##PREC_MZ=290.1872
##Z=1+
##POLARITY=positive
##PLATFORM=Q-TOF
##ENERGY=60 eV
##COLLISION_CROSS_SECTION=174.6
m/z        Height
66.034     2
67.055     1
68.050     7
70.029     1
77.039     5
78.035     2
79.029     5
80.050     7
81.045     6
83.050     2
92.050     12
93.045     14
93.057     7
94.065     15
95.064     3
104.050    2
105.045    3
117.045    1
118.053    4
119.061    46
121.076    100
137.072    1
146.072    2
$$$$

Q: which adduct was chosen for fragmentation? [M+H]+
What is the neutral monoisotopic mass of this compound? 289.1790
So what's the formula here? C16H23N3O2
Detected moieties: amide, pyrimidine
Top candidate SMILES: CC(C)N(C(=O)c1ccnc(C2CC2)n1)C1CCOCC1
